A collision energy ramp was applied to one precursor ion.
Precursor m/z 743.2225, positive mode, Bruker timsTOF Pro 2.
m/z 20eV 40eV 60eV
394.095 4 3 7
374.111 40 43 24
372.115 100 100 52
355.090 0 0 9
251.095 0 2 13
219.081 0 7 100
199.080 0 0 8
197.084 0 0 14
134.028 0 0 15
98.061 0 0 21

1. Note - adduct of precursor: [2M+H]+
2. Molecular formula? C16H22ClN3O3S
3. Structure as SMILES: O=C(CCN1CCCS1(=O)=O)N1CCNCC1c1cccc(Cl)c1
